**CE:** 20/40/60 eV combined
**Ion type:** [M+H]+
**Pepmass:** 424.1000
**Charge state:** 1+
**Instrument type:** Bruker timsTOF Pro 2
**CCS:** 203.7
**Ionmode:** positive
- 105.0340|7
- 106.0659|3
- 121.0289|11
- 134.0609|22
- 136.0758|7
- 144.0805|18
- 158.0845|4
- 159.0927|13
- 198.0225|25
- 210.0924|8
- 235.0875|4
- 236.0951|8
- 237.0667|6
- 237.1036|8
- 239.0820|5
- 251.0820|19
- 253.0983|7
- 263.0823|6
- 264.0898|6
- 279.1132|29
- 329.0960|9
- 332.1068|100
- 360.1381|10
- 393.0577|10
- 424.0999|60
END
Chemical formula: C18H21N3O5S2. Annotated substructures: amide, aniline nitrogen, sulfonamide, benzene ring. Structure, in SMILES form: CNS(=O)(=O)c1ccc(C(=O)Nc2ccc(C)c(N3CCCS3(=O)=O)c2)cc1. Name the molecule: N-[3-(1,1-dioxo-1lambda6,2-thiazolidin-2-yl)-4-methylphenyl]-4-(methylsulfamoyl)benzamide.
